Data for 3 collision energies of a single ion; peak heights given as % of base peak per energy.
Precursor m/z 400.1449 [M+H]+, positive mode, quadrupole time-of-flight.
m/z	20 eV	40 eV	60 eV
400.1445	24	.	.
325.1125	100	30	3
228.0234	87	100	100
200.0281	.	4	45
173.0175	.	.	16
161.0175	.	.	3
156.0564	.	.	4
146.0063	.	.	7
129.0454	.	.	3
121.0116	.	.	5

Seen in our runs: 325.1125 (C17H17N4OS+) tops the low-energy scan, 228.0234 (C11H6N3OS+) tops the high-energy scan.
Q: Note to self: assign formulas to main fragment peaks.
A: 325.1125 C17H17N4OS+, 228.0234 C11H6N3OS+, 200.0281 C10H6N3S+
Q: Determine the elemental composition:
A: C19H21N5O3S
Q: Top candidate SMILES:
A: CNC(=O)OCC1CCCCN1C(=O)c1cnn2c(-c3cccs3)ccnc12
